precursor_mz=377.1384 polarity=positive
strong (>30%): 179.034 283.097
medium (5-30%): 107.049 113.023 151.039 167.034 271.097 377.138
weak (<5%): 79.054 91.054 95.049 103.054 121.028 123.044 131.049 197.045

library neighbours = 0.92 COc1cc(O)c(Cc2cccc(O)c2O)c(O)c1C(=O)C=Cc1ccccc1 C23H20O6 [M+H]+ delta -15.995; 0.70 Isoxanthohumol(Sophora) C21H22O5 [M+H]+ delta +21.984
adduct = [M+H]+
neutral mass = 376.1311
formula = C23H20O5
fragments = 283.097 C17H15O4+, 271.097 C16H15O4+, 179.034 C9H7O4+
diagnostic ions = 107.049 = hydroxybenzyl; 91.054 = benzyl/tropylium
rdbe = 14
smiles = COc1cc(O)c(Cc2ccccc2O)c(O)c1C(=O)C=Cc1ccccc1
instrument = Orbitrap ID-X
collision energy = NCE 20/30/60 merged
